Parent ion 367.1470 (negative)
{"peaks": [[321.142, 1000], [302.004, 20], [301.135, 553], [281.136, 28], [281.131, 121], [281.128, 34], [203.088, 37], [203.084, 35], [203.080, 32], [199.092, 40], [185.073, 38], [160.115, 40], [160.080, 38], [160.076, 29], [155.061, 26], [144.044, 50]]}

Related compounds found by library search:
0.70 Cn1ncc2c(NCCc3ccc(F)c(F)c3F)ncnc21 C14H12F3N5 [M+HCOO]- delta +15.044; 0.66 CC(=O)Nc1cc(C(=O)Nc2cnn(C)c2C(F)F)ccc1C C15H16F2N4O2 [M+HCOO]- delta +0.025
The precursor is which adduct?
[M+HCOO]-
Theoretical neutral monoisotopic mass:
322.1493
Deduce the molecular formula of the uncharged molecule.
C17H20F2N2O2
What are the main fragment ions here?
321.142 C17H19F2N2O2-, 301.135 C17H18FN2O2-, 281.128 C17H17N2O2-, 203.088 C13H12FO-, 144.044 C9H6NO-
Rings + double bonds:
8
Tentative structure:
CN1C(=O)CCc2cc(C(=O)NCC3CCCC3(F)F)ccc21
What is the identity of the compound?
N-[(2,2-difluorocyclopentyl)methyl]-1-methyl-2-oxo-1,2,3,4-tetrahydroquinoline-6-carboxamide
MS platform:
Bruker timsTOF Pro 2
Energy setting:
20/40/60 eV combined
CCS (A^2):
189.5
